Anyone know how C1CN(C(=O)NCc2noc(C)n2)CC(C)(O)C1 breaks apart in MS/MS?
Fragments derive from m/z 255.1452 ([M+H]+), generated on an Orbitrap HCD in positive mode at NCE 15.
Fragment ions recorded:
{98.097, 100}
{114.067, 4}
{116.107, 48}
{124.076, 20}
{142.087, 35}
{153.103, 2}
{237.136, 68}
{255.147, 40}
